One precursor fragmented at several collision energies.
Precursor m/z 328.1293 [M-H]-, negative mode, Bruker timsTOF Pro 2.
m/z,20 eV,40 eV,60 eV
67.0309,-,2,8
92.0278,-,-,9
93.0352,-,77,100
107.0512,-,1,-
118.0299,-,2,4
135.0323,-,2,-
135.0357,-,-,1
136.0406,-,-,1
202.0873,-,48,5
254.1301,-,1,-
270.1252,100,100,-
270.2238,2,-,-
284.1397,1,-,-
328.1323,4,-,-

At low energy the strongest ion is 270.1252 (C15H16N3O2-), but at high energy 93.0352 (C6H5O-) outgrows it.
Determine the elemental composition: C17H19N3O4. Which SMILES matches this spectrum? O=C(O)COc1ccc(C(=O)NC2CCCC2n2cccn2)cc1.
